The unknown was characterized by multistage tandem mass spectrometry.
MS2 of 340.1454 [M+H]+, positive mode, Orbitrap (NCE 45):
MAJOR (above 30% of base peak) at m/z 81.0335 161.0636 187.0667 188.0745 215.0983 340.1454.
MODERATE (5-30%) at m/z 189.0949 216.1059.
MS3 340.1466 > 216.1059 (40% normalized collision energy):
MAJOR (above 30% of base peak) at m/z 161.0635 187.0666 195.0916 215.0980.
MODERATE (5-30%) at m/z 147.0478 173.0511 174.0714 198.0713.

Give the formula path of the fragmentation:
C19H19FN3O2+ -(C6H6NO2)-> C13H13FN2+
Formula	C19H18FN3O2
Smiles	O=C(NCc1ccco1)C1CCCN1c1ccnc2c(F)cccc12
Name	1-(8-fluoroquinolin-4-yl)-N-[(furan-2-yl)methyl]pyrrolidine-2-carboxamide
